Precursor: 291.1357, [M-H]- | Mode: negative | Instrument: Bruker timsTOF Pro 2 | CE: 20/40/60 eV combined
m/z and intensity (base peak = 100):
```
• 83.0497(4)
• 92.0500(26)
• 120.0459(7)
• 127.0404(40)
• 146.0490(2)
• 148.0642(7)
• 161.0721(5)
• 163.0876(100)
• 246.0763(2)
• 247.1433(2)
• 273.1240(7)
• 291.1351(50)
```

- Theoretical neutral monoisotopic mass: 292.1423
- Calculated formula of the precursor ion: C15H19N2O4-
- Annotated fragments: 163.0876 C9H11N2O-; 127.0404 C6H7O3-; 92.0500 C6H6N-
- Identify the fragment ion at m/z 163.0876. C9H11N2O-
- Which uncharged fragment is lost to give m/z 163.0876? C6H8O3
- Predicted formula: C15H20N2O4
- rdbe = 7
- Functional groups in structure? carboxylic acid, amide, benzene ring
- Propose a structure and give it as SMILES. CN(C)C(=O)c1ccccc1NC(=O)CC(C)(C)C(=O)O
